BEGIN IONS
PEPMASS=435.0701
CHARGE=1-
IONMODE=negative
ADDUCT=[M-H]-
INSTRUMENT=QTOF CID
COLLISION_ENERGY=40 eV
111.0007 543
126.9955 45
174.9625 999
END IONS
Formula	C19H18ClFN4O3S
Fragments	174.9625 C6H4ClO2S-, 111.0007 C6H4Cl-
Smiles	O=C(CCCS(=O)(=O)c1ccc(Cl)cc1)Nc1ncn(Cc2cccc(F)c2)n1
